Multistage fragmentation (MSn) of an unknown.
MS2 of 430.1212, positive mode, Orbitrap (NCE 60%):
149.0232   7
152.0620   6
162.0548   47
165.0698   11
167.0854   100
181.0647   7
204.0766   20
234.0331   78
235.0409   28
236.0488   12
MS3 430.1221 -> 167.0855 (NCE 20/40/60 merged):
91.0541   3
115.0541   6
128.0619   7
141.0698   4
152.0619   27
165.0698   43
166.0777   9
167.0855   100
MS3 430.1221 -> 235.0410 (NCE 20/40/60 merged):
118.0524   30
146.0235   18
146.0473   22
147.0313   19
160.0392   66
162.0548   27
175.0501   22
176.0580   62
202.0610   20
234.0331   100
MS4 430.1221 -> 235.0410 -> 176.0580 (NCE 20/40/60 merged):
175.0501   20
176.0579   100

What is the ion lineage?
C24H20N3O3S+ -(C11H9N3O3S)-> C13H11+
C24H20N3O3S+ -(C14H11O)-> C10H9N3O2S+ -(CHNS)-> C9H8N2O2+
Ion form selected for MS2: [M+H]+. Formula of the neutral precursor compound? C24H19N3O3S. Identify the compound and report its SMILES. c1(-c2nnc(SCC(=O)c3ccc(-c4ccccc4)cc3)n2C)ccc2c(c1)OCO2.
